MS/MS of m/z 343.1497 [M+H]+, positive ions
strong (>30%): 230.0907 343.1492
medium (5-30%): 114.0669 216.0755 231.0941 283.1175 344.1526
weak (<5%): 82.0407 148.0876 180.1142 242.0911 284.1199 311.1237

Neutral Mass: 342.1416
Formula: C14H17F3N6O
Neutral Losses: CH4O (methanol) to 311.1237
Smiles: COCc1n[nH]c(C2CCCCN2c2nccc(C(F)(F)F)n2)n1
Name: 2-{2-[3-(methoxymethyl)-1H-1,2,4-triazol-5-yl]piperidin-1-yl}-4-(trifluoromethyl)pyrimidine
Instrument: Bruker timsTOF Pro 2
Collision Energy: 20 eV
Ccs: 172.9
